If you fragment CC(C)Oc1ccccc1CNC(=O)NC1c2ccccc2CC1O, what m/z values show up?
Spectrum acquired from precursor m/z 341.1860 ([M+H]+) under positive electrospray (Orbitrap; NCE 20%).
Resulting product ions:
Major (above 30% of base peak) | 149.0961 [C10H13O+]
Moderate (5-30%) | 107.0491 [C7H7O+],133.0648 [C9H9O+],150.0913 [C9H12NO+]
Minor (below 5%) | 209.1285 [C11H17N2O2+]
